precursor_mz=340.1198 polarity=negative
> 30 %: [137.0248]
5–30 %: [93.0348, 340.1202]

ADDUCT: [M-H]-
FORMULA: C19H19NO5
PRECURSOR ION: C19H18NO5-
GROUPS: carboxylic acid, amide, benzene ring
SMILES: O=C(O)c1ccc(OCCNC(=O)C2COc3ccccc3C2)cc1
INSTRUMENT: Bruker timsTOF Pro 2
COLLISION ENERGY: 20 eV
CCS: 180.7
